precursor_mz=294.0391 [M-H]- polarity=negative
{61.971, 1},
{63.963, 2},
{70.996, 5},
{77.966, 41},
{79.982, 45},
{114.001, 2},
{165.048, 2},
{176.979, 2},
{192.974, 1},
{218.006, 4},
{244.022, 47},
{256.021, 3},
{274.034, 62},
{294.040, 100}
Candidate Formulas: C7H8F3N7OS (+0.2 ppm), C9H14FN3O3S2 (+1.1 ppm), C6H13ClF3N5OS (-6.0 ppm), C7H14ClN7S2 (+7.8 ppm), C11H9N3O7 (+7.9 ppm); 59 CHNOPSFCl formulas within 10 ppm
Formula: C9H14FN3O3S2
Groups: alcohol; sulfonamide; pyrrolidine; thiazole
Smiles: Cc1nc(N2CC(F)CC2CO)sc1S(N)(=O)=O
Instrument: Bruker timsTOF Pro 2
Collision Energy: stepped 20/40/60 eV
Ccs: 165.9
